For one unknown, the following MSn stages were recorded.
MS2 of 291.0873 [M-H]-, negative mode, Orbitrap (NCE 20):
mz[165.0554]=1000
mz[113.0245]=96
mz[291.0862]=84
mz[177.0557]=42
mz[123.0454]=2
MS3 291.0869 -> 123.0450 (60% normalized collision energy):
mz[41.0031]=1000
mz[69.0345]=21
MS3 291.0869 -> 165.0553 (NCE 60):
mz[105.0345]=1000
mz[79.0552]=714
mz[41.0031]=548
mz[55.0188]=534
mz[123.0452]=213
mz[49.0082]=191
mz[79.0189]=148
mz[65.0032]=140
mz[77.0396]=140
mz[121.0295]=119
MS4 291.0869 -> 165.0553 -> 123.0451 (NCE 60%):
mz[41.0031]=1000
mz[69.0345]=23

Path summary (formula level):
C15H15O6- -(C8H8O4)-> C7H7O2-
C15H15O6- -(C6H6O3)-> C9H9O3- -(C2H2O)-> C7H7O2-
FORMULA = C15H16O6
SMILES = CC(=O)c1cc(C)c(O)c(CC2=C(O)C(C)OC2=O)c1O
NAME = Peniphenone D
REPORTED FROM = Penicillium dipodomyicola
